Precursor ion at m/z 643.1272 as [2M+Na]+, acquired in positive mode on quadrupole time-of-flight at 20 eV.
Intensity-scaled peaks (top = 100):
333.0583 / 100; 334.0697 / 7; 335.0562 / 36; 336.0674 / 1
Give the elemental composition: C12H14ClF3N2O2.
